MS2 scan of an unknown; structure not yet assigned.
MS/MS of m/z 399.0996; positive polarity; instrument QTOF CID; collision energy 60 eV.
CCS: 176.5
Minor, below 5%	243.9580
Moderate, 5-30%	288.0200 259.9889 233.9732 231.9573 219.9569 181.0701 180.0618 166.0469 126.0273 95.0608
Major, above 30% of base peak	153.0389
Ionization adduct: [M+H]+
Provide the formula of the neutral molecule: C17H21BrF2N4
Annotation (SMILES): N1(c2c(F)c(F)cc(Br)c2CNCc2ccnn2C)CCCCC1
